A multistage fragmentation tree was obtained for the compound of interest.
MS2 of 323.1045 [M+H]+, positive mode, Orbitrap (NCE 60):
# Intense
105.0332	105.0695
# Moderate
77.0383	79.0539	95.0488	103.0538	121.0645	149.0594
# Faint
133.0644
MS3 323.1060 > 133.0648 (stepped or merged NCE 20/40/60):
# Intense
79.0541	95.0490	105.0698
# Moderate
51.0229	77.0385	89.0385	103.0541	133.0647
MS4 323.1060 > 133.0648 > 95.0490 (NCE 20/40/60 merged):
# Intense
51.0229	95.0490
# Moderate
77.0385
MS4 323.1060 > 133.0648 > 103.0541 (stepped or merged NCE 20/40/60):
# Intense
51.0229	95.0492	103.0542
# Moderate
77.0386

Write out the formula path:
C15H19N2O4S+ -(C6H10N2O3S)-> C9H9O+ -(C3H2)-> C6H7O+
C15H19N2O4S+ -(C6H10N2O3S)-> C9H9O+ -(CH2O)-> C8H7+
formula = C15H18N2O4S
smiles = CC(C)c1cc(NS(=O)(=O)c2cccc3c2OCCC3)no1
